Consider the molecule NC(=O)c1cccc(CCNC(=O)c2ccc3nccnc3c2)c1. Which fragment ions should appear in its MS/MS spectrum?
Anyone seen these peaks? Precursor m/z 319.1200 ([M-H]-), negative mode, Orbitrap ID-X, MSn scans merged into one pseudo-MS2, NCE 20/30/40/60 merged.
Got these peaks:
**dominant, > 30 %** 319.1196 [C18H15N4O2-]
**intermediate, 5–30 %** 41.9983 [CNO-], 129.0459 [C8H5N2-], 134.0607 [C8H8NO-], 171.0563 [C10H7N2O-], 172.0512 [C9H6N3O-], 185.0588 [C10H7N3O-], 189.0665 [C10H9N2O2-]
